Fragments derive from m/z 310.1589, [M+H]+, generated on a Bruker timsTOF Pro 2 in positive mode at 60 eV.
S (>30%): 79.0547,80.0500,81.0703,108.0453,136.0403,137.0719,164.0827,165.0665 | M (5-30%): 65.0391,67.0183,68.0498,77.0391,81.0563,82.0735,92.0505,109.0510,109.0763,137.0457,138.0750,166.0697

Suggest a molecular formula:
C15H23N3O2S
Best-matching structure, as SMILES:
C1C(NC(=O)c2c(C)c(C)nn(C)c2=O)CCCC1SC
